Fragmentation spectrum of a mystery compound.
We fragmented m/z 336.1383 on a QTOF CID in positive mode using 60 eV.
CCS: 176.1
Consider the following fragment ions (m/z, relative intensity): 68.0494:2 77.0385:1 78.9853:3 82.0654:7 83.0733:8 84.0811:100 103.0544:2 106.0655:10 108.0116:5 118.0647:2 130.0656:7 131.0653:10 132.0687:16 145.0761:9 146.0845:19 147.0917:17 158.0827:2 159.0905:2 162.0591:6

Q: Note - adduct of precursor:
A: [M+H]+
Q: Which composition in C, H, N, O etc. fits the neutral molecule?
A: C16H21N3O3S
Q: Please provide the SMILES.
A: Cn1ccc2ccc(NC(=O)C3CCCN(S(C)(=O)=O)C3)cc21
